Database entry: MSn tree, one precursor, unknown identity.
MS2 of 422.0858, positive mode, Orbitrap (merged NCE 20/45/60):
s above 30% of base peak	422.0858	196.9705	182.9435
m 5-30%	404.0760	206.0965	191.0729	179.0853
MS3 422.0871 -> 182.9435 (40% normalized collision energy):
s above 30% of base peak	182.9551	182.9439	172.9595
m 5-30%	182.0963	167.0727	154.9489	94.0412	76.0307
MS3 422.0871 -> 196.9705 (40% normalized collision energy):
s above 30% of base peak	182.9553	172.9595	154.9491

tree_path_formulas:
C22H21BrN3O+ -(C15H17N3)-> C7H4BrO+
C22H21BrN3O+ -(C15H15NO)-> C7H6BrN2+
How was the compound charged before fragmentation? [M+H]+. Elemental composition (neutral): C22H20BrN3O. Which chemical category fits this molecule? Dihydroisoquinolines. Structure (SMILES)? CC1(C)Cc2c(ccc3ccccc23)C(NNC(=O)c2ccc(Br)cc2)=N1.
